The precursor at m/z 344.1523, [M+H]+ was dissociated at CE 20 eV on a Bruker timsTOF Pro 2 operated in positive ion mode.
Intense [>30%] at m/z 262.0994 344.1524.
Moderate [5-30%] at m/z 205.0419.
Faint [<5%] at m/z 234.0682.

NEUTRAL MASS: 343.1445
FORMULA: C17H18FN5O2
FRAGMENTS: 262.0994 C13H13FN3O2+, 205.0419 C10H6FN2O2+
RDBE: 11
SMILES: Cc1nccn1CCCNC(=O)c1nn(-c2ccccc2F)cc1O
